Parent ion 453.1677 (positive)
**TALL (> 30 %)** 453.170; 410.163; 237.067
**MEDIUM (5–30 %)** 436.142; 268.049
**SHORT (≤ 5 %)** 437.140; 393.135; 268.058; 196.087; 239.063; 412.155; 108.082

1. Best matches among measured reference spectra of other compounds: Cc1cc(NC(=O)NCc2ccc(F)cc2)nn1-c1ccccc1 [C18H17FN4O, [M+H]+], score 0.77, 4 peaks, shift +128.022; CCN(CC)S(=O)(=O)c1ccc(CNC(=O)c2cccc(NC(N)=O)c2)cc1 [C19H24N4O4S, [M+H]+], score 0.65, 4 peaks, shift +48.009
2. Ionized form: [M+Na]+
3. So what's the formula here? C20H26N6O3S
4. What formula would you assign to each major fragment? 436.142 C20H23N5NaO3S+, 410.163 C19H25N5NaO2S+
5. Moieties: amide; imide; urea; thioether; benzene ring
6. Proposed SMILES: CCc1ccccc1-n1cnnc1SCC(=O)NC1CCC(C(=O)NC(N)=O)CC1
7. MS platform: Bruker timsTOF Pro 2
8. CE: 20/40/60 eV combined
9. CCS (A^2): 205.4
